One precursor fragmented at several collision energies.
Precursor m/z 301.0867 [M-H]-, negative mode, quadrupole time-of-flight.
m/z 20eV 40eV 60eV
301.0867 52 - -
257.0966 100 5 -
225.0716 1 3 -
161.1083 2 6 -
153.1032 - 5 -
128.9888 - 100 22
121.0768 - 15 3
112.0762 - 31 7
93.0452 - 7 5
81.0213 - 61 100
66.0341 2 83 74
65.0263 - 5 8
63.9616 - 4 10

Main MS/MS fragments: 257.0966 C11H17N2O3S-; 128.9888 C4H3NO2S-; 112.0762 C6H10NO-; 66.0341 C4H4N-; 63.9616 O2S-. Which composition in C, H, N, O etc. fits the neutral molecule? C12H18N2O5S. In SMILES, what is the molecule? COCCC1(CNS(=O)(=O)c2c[nH]c(C(=O)O)c2)CC1.
